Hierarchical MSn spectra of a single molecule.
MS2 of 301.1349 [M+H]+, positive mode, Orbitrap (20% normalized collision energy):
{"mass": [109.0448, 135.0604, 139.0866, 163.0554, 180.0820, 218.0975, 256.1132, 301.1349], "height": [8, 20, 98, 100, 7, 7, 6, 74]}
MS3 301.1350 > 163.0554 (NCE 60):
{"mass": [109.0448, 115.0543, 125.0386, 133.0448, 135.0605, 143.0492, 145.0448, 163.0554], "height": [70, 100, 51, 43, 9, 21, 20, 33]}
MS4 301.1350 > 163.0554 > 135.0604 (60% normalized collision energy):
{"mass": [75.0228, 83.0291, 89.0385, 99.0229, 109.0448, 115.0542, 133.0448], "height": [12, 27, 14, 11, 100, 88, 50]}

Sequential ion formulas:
C17H18FN2O2+ -(C7H10N2O)-> C10H8FO+ -(CO)-> C9H8F+
Formula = C17H17FN2O2
Smiles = C1CCc2onc(NC(=O)C3CC3c3ccc(F)cc3)c2C1
